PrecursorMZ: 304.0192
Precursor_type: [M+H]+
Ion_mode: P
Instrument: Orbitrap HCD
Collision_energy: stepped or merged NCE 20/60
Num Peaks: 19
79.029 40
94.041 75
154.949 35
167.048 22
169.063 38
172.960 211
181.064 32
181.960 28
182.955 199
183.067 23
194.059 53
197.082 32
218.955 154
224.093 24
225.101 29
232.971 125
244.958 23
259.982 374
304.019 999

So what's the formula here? C12H10BrN5
Proposed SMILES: CNc1ncnc2c1cnn2-c1cccc(Br)c1
